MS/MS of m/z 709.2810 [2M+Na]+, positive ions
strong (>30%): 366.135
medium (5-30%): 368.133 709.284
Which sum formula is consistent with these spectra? C16H25NO5S. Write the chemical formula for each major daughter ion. 366.135 C16H25NNaO5S+. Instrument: Bruker timsTOF Pro 2. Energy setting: 20 eV. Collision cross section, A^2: 267.0.
